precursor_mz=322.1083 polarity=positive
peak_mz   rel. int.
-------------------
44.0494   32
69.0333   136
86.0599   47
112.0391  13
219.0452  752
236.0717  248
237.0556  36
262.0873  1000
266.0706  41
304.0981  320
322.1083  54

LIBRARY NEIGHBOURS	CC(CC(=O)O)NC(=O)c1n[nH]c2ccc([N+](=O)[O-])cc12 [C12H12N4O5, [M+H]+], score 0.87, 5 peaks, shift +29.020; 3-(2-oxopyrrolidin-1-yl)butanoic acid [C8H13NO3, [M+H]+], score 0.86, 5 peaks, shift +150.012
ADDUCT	[M+H]+
FORMULA	C16H16FNO5
GROUPS	carboxylic acid, amide, benzene ring, furan, aryl fluoride
SMILES	CC(CC(=O)O)NC(=O)c1ccc(COc2ccc(F)cc2)o1
INSTRUMENT	Orbitrap ID-X
COLLISION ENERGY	NCE 20%
